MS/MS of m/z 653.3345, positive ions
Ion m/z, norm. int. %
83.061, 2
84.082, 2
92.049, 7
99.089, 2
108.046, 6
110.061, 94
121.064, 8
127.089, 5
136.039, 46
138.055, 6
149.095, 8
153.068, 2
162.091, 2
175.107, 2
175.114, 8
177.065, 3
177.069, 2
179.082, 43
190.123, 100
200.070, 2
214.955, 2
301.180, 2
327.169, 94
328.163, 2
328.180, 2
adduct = [2M+H]+
formula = C19H22N2O3
smiles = COc1ccc2c(c1)CC(C)N(C(=O)c1cc(C)nc(O)c1)C2C
name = 4-(6-methoxy-1,3-dimethyl-1,2,3,4-tetrahydroisoquinoline-2-carbonyl)-6-methylpyridin-2-ol
instrument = Bruker timsTOF Pro 2
collision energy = 60 eV
ccs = 253.5
